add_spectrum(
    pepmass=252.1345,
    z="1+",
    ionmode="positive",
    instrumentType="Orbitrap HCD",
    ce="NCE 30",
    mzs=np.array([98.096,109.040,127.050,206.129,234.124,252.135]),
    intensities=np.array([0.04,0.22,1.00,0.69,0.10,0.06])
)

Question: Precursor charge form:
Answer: [M+H]+
Question: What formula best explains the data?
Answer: C12H17N3O3
Question: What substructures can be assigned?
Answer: carboxylic acid, amide, piperidine, imidazole
Question: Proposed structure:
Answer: Cn1cnc(C(=O)N2CCCC(C)(C(=O)O)C2)c1
